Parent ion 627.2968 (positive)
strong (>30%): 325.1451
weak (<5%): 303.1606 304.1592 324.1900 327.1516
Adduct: [2M+Na]+
Formula: C16H19FN4O
Precursor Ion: C32H38F2N8NaO2+
Instrument: Bruker timsTOF Pro 2
Collision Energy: 20 eV
Ccs: 242.4
